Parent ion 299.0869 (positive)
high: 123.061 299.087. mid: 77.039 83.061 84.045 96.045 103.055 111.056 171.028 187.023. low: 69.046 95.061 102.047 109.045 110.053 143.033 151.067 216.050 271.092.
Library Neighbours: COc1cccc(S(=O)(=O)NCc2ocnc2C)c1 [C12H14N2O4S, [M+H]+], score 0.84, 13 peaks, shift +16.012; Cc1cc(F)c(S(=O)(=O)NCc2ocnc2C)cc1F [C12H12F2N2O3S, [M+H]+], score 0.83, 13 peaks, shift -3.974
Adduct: [M+H]+
Candidate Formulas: C21H11FO (+0.8 ppm), C8H19ClN6S2 (-1.6 ppm), C13H15FN2O3S (+3.0 ppm), C9H14F3N4O2P (-3.4 ppm); 52 CHNOPSFCl formulas within 10 ppm
Formula: C13H15FN2O3S
Fragments: 187.023 C8H8FO2S+, 123.061 C8H8F+, 83.061 C4H7N2+
Smiles: Cc1cc(S(=O)(=O)NCc2ocnc2C)cc(C)c1F
Instrument: Bruker timsTOF Pro 2
Collision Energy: 20/40/60 eV combined
Ccs: 172.4
